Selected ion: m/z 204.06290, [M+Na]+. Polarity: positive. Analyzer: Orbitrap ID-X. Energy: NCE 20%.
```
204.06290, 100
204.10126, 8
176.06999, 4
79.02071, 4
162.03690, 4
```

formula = C9H11NO3
